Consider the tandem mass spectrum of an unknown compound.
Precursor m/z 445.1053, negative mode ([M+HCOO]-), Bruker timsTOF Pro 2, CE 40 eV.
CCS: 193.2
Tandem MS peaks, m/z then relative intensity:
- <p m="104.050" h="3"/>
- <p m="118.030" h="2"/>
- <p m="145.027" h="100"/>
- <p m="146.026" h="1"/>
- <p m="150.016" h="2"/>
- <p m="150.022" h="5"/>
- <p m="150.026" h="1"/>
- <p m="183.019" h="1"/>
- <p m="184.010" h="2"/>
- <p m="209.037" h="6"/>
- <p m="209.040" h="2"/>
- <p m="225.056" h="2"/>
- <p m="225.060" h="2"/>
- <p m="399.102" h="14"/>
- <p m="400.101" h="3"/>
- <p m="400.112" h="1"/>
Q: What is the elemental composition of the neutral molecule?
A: C18H19F3N2O3S
Q: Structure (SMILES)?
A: O=S(=O)(c1cccc(NCc2ccccc2C(F)(F)F)c1)N1CCOCC1
Q: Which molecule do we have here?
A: 3-(morpholine-4-sulfonyl)-N-{[2-(trifluoromethyl)phenyl]methyl}aniline
